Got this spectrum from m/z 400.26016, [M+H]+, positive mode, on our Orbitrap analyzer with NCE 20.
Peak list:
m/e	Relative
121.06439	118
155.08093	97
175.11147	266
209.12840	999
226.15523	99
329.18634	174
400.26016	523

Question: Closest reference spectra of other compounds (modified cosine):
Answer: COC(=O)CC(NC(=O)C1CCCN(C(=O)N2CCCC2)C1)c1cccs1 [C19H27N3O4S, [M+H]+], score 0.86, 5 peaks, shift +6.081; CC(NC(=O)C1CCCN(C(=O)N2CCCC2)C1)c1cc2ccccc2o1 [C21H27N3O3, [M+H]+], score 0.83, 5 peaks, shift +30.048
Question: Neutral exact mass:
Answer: 399.2522
Question: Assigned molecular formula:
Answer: C23H33N3O3
Question: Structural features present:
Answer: amide; methoxy; urea; benzene ring; piperidine; pyrrolidine
Question: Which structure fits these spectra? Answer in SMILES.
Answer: COc1cccc(CC(NC(=O)C2CCCN(C(=O)N3CCCC3)C2)C2CC2)c1
